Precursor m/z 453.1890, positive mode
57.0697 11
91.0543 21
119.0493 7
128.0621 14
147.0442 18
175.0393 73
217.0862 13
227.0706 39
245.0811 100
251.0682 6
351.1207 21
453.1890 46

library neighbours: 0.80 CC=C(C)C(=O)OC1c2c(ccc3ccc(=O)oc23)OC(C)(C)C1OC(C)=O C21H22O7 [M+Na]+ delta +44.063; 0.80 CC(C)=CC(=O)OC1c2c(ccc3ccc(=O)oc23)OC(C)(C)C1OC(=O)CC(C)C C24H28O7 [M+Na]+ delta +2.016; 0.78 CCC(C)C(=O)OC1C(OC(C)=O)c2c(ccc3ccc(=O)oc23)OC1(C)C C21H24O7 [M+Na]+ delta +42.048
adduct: [M+Na]+
neutral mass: 430.1992
formula: C24H30O7
precursor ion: C24H30NaO7+
np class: Shikimates and Phenylpropanoids > Coumarins > Pyranocoumarins
smiles: CC(C)CC(=O)OC1c2c(ccc3ccc(=O)oc23)OC(C)(C)C1OC(=O)CC(C)C
reported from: Glehnia littoralis
instrument: Orbitrap ID-X, MSn scans merged into one pseudo-MS2
collision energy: merged NCE 20/30/40/60
